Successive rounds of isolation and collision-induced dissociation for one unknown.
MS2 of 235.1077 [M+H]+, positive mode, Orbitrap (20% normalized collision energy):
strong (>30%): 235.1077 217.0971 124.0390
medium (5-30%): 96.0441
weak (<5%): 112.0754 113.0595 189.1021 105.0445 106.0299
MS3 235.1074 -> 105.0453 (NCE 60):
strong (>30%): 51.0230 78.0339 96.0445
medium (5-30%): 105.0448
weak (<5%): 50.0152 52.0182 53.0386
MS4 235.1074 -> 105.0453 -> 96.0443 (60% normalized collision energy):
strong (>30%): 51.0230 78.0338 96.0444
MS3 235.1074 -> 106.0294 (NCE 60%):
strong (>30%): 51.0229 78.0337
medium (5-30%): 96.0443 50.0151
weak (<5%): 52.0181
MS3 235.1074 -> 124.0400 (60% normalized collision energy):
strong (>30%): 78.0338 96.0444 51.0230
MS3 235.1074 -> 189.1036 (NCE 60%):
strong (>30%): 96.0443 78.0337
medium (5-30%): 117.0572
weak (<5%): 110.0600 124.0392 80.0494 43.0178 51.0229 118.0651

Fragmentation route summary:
C12H15N2O3+ -(C6H10O3)-> C6H5N2+
C12H15N2O3+ -(C6H11NO2)-> C6H4NO+
C12H15N2O3+ -(C6H9NO)-> C6H6NO2+
C12H15N2O3+ -(CH2O2)-> C11H13N2O+
1. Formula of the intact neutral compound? C12H14N2O3
2. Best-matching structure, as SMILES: O=C(O)C1CCCN(C(=O)c2ccccn2)C1
